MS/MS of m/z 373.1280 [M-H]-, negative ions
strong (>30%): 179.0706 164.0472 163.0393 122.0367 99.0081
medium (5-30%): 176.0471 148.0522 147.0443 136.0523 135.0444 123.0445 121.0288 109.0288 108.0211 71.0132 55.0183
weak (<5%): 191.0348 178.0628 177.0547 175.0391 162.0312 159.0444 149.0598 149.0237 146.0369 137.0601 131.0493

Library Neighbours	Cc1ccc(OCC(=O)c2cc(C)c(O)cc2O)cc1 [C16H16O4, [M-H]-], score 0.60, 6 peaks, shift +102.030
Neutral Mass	374.1366
Candidate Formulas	C18H28Cl2N2S (+0.7 ppm), C13H19FN6O6 (+0.7 ppm), C20H22O7 (-3.4 ppm); 53 CHNOPSFCl formulas within 5 ppm
Formula	C20H22O7
Precursor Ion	C20H21O7-
Class	Furanoid lignans / Tetrahydrofuran lignans
Np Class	Shikimates and Phenylpropanoids / Lignans / Dibenzylbutyrolactone lignans
Groups	lactone; phenol; alcohol; methoxy; benzene ring
Smiles	COc1cc(CC2COC(=O)C2(O)Cc2ccc(O)c(OC)c2)ccc1O
Reported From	Wikstroemia indica, Trachelospermum axillare, Bupleurum salicifolium and others
Instrument	Orbitrap ID-X
Collision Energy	60% (normalized)
